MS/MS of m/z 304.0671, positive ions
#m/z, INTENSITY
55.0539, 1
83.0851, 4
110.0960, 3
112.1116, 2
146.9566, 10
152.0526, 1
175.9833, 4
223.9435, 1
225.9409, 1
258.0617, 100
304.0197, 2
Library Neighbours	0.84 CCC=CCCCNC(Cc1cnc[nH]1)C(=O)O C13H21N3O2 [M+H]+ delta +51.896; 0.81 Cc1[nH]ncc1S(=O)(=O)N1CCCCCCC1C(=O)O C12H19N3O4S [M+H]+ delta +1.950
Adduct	[M+H]+
Formula	C12H17NO4S2
Fragments	258.0617 C11H16NO2S2+, 175.9833 C5H6NO2S2+, 146.9566 C4H3O2S2+, 110.0960 C7H12N+, 83.0851 C6H11+
Groups	carboxylic acid, sulfonamide, pyrrolidine, thiophene
Smiles	CC(C)C1(C(=O)O)CCN(S(=O)(=O)c2cccs2)C1
Instrument	Orbitrap ID-X
Collision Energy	NCE 20%
